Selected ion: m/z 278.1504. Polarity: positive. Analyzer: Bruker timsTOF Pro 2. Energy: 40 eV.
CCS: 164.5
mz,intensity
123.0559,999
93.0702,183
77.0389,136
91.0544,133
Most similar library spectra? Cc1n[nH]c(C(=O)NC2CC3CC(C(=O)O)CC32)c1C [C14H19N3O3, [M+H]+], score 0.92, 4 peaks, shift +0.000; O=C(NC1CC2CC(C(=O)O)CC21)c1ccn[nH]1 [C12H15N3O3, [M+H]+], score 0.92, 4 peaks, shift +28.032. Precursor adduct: [M+H]+. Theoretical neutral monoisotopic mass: 277.1426. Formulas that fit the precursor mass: C14H19N3O3 (+1.7 ppm), C12H21F2N3S (+2.5 ppm), C12H16FN7 (-7.2 ppm); 11 CHNOPSFCl formulas within 10 ppm. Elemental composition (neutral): C14H19N3O3. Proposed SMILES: Cc1cn(C)nc1C(=O)NC1CC2CC(C(=O)O)CC21.
